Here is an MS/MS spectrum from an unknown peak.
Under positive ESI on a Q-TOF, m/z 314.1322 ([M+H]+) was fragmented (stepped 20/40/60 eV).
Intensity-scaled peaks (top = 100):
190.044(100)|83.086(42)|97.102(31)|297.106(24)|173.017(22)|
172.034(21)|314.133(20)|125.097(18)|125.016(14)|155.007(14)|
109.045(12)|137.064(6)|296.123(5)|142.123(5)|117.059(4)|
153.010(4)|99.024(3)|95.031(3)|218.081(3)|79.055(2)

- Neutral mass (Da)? 313.1245
- Ion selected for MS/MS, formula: C16H22ClFNO2+
- What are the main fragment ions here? 190.044 C8H10ClFNO+, 97.102 C7H13+, 83.086 C6H11+
- m/z 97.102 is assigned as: C7H13+
- Precursor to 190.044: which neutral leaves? C8H12O
- Telltale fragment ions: 109.045 = fluorobenzyl
- What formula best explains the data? C16H21ClFNO2
- Calc. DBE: 6
- Groups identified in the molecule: amide; alcohol; benzene ring; aryl fluoride; aryl chloride
- Enter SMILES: CC1(CC(=O)NC(CO)c2cccc(Cl)c2F)CCCC1
- Which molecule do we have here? N-[1-(3-chloro-2-fluorophenyl)-2-hydroxyethyl]-2-(1-methylcyclopentyl)acetamide
